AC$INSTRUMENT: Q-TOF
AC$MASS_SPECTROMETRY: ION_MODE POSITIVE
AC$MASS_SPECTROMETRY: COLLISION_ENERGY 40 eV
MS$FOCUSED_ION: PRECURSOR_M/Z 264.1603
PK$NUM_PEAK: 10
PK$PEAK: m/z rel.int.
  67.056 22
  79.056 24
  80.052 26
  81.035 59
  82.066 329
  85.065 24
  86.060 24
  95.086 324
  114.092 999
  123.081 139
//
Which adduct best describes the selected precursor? [M+H-NH3]+. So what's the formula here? C15H24N2O3. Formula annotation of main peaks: 114.092 C6H12NO+; 95.086 C7H11+; 82.066 C5H8N+. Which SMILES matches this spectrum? COCC1(C(N)=O)CCCN1C(=O)CC1=CCCCC1.
